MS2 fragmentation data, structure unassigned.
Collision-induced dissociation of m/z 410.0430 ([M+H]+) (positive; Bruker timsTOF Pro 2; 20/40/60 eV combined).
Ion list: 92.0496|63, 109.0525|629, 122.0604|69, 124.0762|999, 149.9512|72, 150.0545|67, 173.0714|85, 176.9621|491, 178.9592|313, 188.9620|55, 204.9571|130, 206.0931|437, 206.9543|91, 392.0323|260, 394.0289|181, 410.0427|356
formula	C16H13Cl2N5O4
smiles	COc1ccccc1NC(=O)Cc1noc(Cn2ncc(Cl)c(Cl)c2=O)n1
